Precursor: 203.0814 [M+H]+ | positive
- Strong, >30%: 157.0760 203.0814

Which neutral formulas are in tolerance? C11H10N2O2 (-0.5 ppm), C8H14ClF3 (+2.5 ppm), C6H11ClN6 (+3.7 ppm). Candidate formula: C11H10N2O2. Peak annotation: 157.0760 C10H9N2+. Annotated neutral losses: CH2O2 (formic acid (or H2O + CO)) to 157.0760. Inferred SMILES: O=C(O)Cc1cnn(-c2ccccc2)c1. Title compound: (1-phenyl-1H-pyrazol-4-yl)acetic acid. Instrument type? Orbitrap ID-X. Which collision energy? NCE 20.
